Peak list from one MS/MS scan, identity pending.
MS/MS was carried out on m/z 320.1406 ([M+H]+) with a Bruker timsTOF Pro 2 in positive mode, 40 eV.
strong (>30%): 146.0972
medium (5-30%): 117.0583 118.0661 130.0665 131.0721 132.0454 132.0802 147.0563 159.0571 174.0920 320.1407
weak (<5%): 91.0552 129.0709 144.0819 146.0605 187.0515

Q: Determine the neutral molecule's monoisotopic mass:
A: 319.1321
Q: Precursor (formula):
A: C19H18N3O2+
Q: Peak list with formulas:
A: 174.0920 C11H12NO+; 147.0563 C8H7N2O+; 146.0972 C10H12N+; 131.0721 C9H9N+; 118.0661 C8H8N+
Q: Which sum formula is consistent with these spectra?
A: C19H17N3O2
Q: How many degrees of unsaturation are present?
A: 13
Q: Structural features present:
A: amide; benzene ring
Q: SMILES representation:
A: C1c2ccccc2N(C(=O)Cn2c(=O)cnc3ccccc32)C1C
Q: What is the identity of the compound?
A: 1-[2-(2-methyl-2,3-dihydro-1H-indol-1-yl)-2-oxoethyl]-1,2-dihydroquinoxalin-2-one
